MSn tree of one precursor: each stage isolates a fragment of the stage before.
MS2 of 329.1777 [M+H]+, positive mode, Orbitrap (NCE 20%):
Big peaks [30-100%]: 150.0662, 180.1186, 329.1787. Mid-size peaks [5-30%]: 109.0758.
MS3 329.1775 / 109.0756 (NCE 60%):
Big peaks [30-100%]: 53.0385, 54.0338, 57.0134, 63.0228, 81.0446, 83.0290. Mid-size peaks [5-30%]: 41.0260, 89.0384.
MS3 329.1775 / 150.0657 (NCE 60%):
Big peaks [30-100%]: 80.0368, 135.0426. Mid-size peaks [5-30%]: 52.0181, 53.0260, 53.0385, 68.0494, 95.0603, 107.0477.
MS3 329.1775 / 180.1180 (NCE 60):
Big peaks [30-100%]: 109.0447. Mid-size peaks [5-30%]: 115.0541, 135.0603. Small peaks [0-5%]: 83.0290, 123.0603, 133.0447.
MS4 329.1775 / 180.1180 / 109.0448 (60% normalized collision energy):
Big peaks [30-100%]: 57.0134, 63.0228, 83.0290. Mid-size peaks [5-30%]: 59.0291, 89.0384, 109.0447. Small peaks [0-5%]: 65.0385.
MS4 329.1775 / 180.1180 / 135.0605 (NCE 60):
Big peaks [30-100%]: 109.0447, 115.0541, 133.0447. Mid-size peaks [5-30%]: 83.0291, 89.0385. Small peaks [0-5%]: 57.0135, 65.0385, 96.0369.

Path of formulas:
C18H22FN4O+, minus C12H13FN2O gives C6H9N2+
C18H22FN4O+, minus C11H14FN gives C7H8N3O+
C18H22FN4O+, minus C7H7N3O gives C11H15FN+, minus C4H9N gives C7H6F+
C18H22FN4O+, minus C7H7N3O gives C11H15FN+, minus C2H7N gives C9H8F+
- Molecular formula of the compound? C18H21FN4O
- Structure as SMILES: CCc1ncc(NC(=O)N2CCC(Cc3ccc(F)cc3)C2)cn1
